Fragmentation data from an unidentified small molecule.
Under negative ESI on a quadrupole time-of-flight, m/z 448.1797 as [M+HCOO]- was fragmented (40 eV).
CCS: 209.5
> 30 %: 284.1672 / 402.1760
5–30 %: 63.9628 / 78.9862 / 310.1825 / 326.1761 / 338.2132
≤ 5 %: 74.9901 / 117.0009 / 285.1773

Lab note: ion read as [M+HCOO]-, so M = 448.1797 - 44.9982 = 403.1815 Da.
Within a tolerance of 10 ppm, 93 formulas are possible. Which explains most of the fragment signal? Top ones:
C22H29NO4S -0.6 ppm, 100%
C15H29N7O2S2 -2.3 ppm, 100%
C23H30FNS2 +2.8 ppm, 100%
C15H26F5N5S -3.5 ppm, 100%
C23H25N5S -3.9 ppm, 100%
Both C22H29NO4S and C23H25N5S annotate the same product ions, yet the formula is C22H29NO4S (-0.6 ppm, RDBE 9).
Can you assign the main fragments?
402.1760 C22H28NO4S-, loss of formic acid from the adduct (CH2O2)
338.2132 C22H28NO2-, loss of CH2O4S
310.1825 C20H24NO2-, loss of C3H6O4S
284.1672 C18H22NO2-, loss of C5H8O4S
78.9862 CH3O2S-, loss of C22H27NO4
63.9628 O2S-, loss of C23H30NO4
The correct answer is N-(1,1-dioxo-1lambda6-thiolan-3-yl)-3-(4-methoxyphenyl)adamantane-1-carboxamide, C22H29NO4S, SMILES COc1ccc(C23CC4CC(CC(C(=O)NC5CCS(=O)(=O)C5)(C4)C2)C3)cc1.
